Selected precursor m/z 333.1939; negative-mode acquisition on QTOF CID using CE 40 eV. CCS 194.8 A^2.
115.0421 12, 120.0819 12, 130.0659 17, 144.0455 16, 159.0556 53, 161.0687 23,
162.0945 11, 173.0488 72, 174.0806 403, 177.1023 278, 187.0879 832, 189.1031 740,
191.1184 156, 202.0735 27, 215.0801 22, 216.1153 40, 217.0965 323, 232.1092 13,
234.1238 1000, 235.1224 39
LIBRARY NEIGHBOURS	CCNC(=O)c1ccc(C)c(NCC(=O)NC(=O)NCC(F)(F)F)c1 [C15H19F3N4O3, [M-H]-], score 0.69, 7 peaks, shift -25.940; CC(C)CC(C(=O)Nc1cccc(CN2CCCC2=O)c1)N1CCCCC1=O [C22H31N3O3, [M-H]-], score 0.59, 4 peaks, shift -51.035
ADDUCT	[M-H]-
NEUTRAL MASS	334.2005
CANDIDATE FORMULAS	C14H27FN4O4 (-1.4 ppm), C17H26N4O3 (+2.1 ppm), C17H29ClF2N2 (+7.3 ppm), C14H30N4O3S (-8.0 ppm); 20 CHNOPSFCl formulas within 10 ppm
FORMULA	C17H26N4O3
FRAGMENTS	234.1238 C12H16N3O2-; 189.1031 C11H13N2O-; 187.0879 C11H11N2O-
SMILES	C(Nc1cc(C(=O)N(C)C)ccc1C)C(=O)NC(=O)NC(C)(C)C
